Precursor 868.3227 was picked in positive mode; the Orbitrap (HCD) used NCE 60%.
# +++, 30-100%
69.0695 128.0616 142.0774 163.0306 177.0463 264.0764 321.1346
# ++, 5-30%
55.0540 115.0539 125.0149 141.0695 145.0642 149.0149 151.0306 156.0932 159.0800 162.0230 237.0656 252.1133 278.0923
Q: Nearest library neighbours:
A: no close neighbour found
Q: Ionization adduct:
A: [M+H]+
Q: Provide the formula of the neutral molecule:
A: C45H50ClN7O7S
Q: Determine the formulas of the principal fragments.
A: 125.0149 C7H6Cl+; 69.0695 C5H9+; 55.0540 C4H7+
Q: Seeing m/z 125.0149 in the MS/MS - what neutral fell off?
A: C38H45N7O7S
Q: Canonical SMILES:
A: CC1(C)CCC(CN2CCN(c3ccc(C(=O)NS(=O)(=O)c4ccc(NCC5CCOCC5)c([N+](=O)[O-])c4)c(Oc4cnc5[nH]ccc5c4)c3)CC2)=C(c2ccc(Cl)cc2)C1
Q: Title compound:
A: Venetoclax
